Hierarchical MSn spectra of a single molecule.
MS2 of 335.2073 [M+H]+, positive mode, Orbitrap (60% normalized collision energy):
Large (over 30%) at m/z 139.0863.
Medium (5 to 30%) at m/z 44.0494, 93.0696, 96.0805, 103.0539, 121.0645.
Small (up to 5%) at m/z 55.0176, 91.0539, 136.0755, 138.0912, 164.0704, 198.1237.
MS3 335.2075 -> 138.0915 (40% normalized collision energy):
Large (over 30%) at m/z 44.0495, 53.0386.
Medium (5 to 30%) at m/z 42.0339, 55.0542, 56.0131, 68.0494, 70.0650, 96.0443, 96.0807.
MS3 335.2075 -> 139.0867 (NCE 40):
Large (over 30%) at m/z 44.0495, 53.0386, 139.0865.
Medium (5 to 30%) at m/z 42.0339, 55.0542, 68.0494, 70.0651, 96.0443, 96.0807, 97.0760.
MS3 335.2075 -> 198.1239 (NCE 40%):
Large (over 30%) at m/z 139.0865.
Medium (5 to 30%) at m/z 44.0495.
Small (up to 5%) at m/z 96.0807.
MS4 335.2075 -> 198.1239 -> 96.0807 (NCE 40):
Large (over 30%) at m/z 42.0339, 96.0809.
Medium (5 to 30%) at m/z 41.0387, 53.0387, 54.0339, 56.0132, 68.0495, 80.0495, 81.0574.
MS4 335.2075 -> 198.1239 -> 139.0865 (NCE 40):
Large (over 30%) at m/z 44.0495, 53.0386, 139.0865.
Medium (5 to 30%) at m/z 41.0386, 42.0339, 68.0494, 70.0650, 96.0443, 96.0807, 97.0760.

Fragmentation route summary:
C17H27N4O3+ -(C9H15N3O2)-> C8H12NO+
C17H27N4O3+ -(C10H16N2O2)-> C7H11N2O+
C17H27N4O3+ -(C8H11NO)-> C9H16N3O2+ -(C3H6N2O2)-> C6H10N+
C17H27N4O3+ -(C8H11NO)-> C9H16N3O2+ -(C2H5NO)-> C7H11N2O+
Formula	C17H26N4O3
Smiles	CNC(=O)CN1CCC(NC(=O)N2CCC(c3ccco3)C2)CC1
